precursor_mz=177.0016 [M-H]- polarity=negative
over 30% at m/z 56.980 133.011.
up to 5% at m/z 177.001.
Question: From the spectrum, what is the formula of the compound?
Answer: C9H6O2S
Question: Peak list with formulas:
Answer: 133.011 C8H5S-
Question: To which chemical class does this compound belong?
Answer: Organoheterocyclic compounds > Benzothiophenes > 1-benzothiophenes
Question: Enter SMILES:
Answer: O=C(O)c1cc2ccccc2s1
Question: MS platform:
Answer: Orbitrap ID-X
Question: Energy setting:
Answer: NCE 15/20/60 merged
